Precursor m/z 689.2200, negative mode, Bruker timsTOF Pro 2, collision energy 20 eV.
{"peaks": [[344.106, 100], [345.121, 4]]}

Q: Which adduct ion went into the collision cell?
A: [2M-H]-
Q: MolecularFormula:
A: C19H20ClNO3
Q: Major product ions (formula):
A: 344.106 C19H19ClNO3-
